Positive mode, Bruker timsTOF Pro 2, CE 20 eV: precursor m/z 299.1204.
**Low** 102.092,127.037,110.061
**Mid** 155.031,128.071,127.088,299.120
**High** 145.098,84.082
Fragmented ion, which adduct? [M+H]+. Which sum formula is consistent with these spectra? C14H16F2N2O3. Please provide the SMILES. O=C(NC1COc2cc(F)cc(F)c21)N1CCCC(O)C1.
